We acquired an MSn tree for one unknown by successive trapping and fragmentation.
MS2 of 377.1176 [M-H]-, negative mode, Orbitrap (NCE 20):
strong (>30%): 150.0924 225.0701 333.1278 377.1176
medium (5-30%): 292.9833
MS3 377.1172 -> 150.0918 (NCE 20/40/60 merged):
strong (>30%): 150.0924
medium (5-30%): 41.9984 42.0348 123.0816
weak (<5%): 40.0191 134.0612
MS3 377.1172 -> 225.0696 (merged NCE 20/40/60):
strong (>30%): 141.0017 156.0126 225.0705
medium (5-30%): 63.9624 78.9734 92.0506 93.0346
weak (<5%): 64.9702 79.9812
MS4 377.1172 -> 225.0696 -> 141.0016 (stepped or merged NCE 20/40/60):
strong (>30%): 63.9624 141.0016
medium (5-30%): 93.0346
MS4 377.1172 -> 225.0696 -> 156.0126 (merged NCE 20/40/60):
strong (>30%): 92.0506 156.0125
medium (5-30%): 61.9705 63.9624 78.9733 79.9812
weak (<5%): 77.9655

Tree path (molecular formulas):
C18H21N2O5S- -(C9H9NO4S)-> C9H12NO-
C18H21N2O5S- -(C8H8O3)-> C10H13N2O2S- -(C4H8N2)-> C6H5O2S-
C18H21N2O5S- -(C8H8O3)-> C10H13N2O2S- -(C4H7N)-> C6H6NO2S-
Formula: C18H22N2O5S
Smiles: N1(S(=O)(=O)c2ccc(C(=O)O)cc2)CCN(C(=O)C2=C(C)CCC2)CC1
